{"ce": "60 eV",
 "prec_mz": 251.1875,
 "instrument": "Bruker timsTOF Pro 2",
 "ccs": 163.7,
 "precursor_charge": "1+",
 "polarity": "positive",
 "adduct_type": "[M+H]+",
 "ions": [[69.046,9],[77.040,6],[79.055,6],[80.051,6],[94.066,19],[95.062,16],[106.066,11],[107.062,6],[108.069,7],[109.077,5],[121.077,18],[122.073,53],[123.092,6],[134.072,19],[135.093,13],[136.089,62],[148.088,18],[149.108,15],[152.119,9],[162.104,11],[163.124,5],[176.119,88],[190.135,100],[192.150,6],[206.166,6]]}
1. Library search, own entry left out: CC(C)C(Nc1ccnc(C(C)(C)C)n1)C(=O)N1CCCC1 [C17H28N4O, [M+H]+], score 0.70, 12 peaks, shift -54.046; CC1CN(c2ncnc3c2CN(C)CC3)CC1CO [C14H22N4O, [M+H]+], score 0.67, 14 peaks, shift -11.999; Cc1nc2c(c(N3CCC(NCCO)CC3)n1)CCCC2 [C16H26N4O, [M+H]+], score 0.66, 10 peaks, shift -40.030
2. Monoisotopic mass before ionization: 250.1794
3. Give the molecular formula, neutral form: C13H22N4O
4. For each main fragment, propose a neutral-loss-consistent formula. 190.135 C11H16N3+; 176.119 C10H14N3+; 136.089 C7H10N3+
5. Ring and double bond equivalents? 5
6. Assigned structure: NC(=O)C(Nc1ccnc(C(C)(C)C)n1)C(C)C
7. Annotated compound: 2-[(2-tert-butylpyrimidin-4-yl)amino]-3-methylbutanamide
